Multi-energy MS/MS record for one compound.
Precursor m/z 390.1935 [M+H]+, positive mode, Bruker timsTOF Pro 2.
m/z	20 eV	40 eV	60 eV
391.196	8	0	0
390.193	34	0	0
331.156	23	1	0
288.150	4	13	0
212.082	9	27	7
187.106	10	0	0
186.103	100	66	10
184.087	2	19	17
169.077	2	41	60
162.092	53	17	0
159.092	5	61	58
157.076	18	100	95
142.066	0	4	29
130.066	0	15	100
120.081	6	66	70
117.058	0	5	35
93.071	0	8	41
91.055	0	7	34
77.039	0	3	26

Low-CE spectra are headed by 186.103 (C11H12N3+); high-CE spectra are headed by 130.066 (C9H8N+).
Question: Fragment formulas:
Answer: 331.156 C20H19N4O+, 212.082 C12H10N3O+, 186.103 C11H12N3+, 184.087 C11H10N3+, 169.077 C11H9N2+, 162.092 C10H12NO+, 159.092 C10H11N2+, 157.076 C10H9N2+
Question: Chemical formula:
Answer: C22H23N5O2
Question: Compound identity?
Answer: N-{[4-(acetamidomethyl)phenyl]methyl}-1-phenyl-1H,4H,5H,6H-pyrrolo[3,4-c]pyrazole-5-carboxamide
Question: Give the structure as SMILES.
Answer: CC(=O)NCc1ccc(CNC(=O)N2Cc3cnn(-c4ccccc4)c3C2)cc1
